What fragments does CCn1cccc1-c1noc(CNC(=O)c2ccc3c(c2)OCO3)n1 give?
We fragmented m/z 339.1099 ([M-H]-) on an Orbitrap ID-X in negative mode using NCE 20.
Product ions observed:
S (>30%): 219.041 / 176.035 [C9H6NO3-] / 164.035 [C8H6NO3-] / 41.998 [CNO-]
M (5-30%): 339.112 / 192.030 / 148.040 [C8H6NO2-]
